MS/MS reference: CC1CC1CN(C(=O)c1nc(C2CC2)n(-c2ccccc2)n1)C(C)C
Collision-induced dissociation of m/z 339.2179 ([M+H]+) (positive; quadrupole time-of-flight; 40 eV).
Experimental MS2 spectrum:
117.0451 (4.8%)  211.0985 (6.2%)(C12H11N4+)  212.0825 (100.0%)(C12H10N3O+)  229.1090 (7.7%)(C12H13N4O+)  271.1552 (3.8%)(C15H19N4O+)
